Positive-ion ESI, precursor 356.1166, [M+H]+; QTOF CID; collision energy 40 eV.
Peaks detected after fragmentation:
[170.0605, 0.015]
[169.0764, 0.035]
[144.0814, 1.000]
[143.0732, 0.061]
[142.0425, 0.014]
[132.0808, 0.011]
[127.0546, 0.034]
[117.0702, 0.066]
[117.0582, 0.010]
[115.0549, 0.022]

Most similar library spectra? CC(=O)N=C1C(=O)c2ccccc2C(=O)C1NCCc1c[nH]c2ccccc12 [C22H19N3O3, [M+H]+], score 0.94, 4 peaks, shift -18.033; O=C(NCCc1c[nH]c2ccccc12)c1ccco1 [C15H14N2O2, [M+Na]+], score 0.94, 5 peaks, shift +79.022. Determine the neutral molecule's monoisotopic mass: 355.1088. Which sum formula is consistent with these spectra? C19H18ClN3O2. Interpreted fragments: 169.0764 C11H9N2+, 144.0814 C10H10N+, 143.0732 C10H9N+. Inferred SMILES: c1(CCNC(=O)C(=O)Nc2ccc(C)c(Cl)c2)c[nH]c2ccccc12.
